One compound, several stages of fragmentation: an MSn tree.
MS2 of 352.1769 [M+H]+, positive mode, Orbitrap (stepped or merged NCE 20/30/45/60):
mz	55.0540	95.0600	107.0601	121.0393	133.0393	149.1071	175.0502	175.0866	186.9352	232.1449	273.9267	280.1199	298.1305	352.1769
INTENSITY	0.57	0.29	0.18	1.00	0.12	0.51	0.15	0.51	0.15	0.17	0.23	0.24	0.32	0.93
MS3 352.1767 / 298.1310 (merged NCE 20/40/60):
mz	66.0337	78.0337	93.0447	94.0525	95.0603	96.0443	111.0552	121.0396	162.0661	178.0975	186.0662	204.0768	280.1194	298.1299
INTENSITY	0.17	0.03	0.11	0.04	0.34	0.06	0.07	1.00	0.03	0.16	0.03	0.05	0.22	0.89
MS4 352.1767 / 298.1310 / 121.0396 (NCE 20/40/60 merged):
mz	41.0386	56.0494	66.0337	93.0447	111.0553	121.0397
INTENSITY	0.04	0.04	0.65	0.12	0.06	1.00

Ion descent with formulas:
C19H22N5O2+, minus C4H6 gives C15H16N5O2+, minus C9H11N3O gives C6H5N2O+
Assigned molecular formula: C19H21N5O2. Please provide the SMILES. c1(C(=O)Nc2n[nH]c(-c3ccc(C)o3)c2C)ccc(NCC2CC2)nc1.
